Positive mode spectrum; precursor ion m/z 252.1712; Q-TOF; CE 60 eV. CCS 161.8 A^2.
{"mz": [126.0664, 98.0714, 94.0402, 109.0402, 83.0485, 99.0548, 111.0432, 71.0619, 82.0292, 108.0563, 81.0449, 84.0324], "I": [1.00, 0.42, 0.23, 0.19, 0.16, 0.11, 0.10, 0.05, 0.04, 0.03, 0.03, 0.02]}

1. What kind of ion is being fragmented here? [M+H]+
2. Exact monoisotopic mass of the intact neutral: 251.1634
3. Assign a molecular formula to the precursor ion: C13H22N3O2+
4. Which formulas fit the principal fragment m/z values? 126.0664 C5H8N3O+, 98.0714 C4H8N3+, 94.0402 C4H4N3+
5. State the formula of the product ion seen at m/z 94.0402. C4H4N3+
6. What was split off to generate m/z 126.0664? C8H14O
7. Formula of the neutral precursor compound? C13H21N3O2
8. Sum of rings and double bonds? 5
9. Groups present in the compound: amide
10. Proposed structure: n1(C)ccnc(NC(=O)C(CCC)CCC)c1=O
11. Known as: N-(4-methyl-3-oxo-3,4-dihydropyrazin-2-yl)-2-propylpentanamide
